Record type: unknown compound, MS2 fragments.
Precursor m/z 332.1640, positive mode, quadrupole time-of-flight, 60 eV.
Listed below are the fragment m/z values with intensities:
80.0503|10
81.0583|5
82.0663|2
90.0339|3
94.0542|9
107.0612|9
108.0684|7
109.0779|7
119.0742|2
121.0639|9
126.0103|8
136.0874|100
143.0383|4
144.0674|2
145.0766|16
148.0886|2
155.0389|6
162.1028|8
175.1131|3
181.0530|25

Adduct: [M+H]+. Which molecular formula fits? C17H22ClN5. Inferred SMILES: C1(Nc2nccc(C)c2Cl)CCN(c2cc(CC)ncn2)CC1.
